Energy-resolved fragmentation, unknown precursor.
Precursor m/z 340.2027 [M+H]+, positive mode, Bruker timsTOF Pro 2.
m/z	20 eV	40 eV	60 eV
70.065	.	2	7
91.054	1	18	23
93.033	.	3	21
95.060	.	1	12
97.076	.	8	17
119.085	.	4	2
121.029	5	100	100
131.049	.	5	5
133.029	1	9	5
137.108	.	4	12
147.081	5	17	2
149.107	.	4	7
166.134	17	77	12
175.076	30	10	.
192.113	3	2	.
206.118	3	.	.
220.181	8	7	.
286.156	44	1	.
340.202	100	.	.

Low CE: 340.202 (C20H26N3O2+) most intense. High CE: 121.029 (C7H5O2+) most intense.
FRAGMENTS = 286.156 C16H20N3O2+, 175.076 C11H11O2+, 166.134 C9H16N3+, 147.081 C10H11O+, 137.108 C8H13N2+, 121.029 C7H5O2+, 97.076 C5H9N2+, 95.060 C5H7N2+
FORMULA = C20H25N3O2
SMILES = Cc1cc(C2CCCN(C(=O)c3ccccc3OC3CCC3)C2)n[nH]1
